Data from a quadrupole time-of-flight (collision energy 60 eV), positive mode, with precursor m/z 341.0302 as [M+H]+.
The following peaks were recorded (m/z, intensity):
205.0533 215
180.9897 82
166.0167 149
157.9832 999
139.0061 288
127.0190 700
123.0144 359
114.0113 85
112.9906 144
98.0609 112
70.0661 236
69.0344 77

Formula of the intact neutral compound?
C13H13ClN4OS2
What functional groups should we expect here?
amide, secondary amine, benzene ring, pyrrolidine, aryl chloride
Predicted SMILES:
O=C(Nc1ccc(Sc2nncs2)c(Cl)c1)C1CCNC1
